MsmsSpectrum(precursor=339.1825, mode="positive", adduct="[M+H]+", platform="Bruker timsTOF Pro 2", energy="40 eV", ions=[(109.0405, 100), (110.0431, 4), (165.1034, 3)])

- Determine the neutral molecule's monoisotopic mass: 338.1743
- Neutral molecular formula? C19H22N4O2
- Label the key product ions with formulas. 109.0405 C5H5N2O+
- Can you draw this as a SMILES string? Cc1c(C(=O)NCc2ncc(-c3ccccc3)o2)cnn1C(C)(C)C
- Name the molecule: 1-tert-butyl-5-methyl-N-[(5-phenyl-1,3-oxazol-2-yl)methyl]-1H-pyrazole-4-carboxamide
